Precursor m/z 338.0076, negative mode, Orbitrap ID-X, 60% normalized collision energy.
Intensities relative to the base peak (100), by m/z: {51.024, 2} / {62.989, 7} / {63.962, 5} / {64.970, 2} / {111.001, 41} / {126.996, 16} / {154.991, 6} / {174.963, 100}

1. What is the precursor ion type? [M-H]-
2. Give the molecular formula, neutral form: C12H12ClF2NO4S
3. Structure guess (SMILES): O=C(O)C1CCN(S(=O)(=O)c2cccc(Cl)c2)CC1(F)F
